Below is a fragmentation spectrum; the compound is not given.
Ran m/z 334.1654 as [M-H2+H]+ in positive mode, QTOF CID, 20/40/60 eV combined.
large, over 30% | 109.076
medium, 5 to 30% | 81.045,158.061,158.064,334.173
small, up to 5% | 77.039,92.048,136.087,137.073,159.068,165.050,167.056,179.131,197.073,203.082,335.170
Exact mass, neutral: 335.1746. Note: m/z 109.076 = C6H9N2+. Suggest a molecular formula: C19H21N5O. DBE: 12. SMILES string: Cc1[nH]c2ccccc2c1C(=O)N1CCCN(c2cccnn2)CC1.
